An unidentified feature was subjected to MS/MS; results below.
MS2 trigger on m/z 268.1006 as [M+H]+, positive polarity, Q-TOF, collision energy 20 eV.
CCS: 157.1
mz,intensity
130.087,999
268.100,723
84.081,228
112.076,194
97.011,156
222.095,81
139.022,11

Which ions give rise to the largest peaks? 130.087 C6H12NO2+; 112.076 C6H10NO+; 84.081 C5H10N+
Q: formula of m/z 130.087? C6H12NO2+
What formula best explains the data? C13H17NO3S
Structure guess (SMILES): CC1(C(=O)O)CCN(C(=O)CCc2cccs2)C1
